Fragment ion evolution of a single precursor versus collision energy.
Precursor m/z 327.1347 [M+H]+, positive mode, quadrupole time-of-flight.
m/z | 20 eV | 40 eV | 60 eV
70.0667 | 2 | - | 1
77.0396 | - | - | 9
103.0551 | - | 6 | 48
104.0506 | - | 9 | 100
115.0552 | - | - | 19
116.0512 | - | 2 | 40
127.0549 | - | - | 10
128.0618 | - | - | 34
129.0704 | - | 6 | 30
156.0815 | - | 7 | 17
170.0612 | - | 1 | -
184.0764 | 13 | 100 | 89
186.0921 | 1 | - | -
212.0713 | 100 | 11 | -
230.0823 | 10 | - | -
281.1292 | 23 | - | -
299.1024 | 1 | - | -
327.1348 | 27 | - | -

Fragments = 281.1292 C17H17N2O2+, 212.0713 C13H10NO2+, 184.0764 C12H10NO+, 156.0815 C11H10N+, 116.0512 C8H6N+
Formula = C18H18N2O4
Smiles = O=C(O)C1CCCN1C(=O)c1nc(-c2ccccc2)oc1C1CC1
